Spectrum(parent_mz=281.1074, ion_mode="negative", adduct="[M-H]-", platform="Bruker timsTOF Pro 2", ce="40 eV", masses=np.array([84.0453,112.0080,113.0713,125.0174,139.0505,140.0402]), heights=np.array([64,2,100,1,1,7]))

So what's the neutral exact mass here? 282.1150
Q: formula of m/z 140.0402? C6H8N2S-
Suggest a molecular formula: C12H18N4O2S
IHD? 6
Report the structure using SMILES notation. CCc1nc(NC(=O)N2CC(C)(C(N)=O)C2)sc1C
